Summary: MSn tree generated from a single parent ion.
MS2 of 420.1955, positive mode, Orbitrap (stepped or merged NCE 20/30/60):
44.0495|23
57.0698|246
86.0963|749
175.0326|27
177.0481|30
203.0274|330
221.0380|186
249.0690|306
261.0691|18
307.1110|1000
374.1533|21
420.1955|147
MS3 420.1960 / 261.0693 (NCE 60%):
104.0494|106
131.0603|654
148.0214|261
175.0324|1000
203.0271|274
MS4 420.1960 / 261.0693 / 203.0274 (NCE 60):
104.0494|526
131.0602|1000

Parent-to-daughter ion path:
C21H30N3O4S+, minus C8H17NO2 gives C13H13N2O2S+, minus C3H6O gives C10H7N2OS+
- Name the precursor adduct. [M+H]+
- Identify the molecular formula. C21H29N3O4S
- Tentative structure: C(NCC(=O)Nc1c(C(=O)OCC)sc2nc3c(cc12)COC(C)(C)C3)C(C)C
